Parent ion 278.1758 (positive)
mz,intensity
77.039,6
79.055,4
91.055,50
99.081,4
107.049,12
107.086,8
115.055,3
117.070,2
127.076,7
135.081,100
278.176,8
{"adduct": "[M+H]+", "candidate_formulas": "C16H23NO3 (+2.6 ppm), C14H25F2NS (+3.4 ppm), C11H24ClN5O (+5.7 ppm), C14H20FN5 (-6.3 ppm), C13H27NO3S (-9.5 ppm); 9 CHNOPSFCl formulas within 10 ppm", "formula": "C16H23NO3", "precursor_ion": "C16H24NO3+", "fragments": "135.081 C9H11O+, 127.076 C7H11O2+, 107.086 C8H11+, 107.049 C7H7O+, 91.055 C7H7+", "groups": "amide; benzene ring", "smiles": "C1(C)OCCCC1C(=O)NCc1ccccc1OCC", "instrument": "Bruker timsTOF Pro 2", "collision_energy": "20/40/60 eV combined", "ccs": "164.1"}
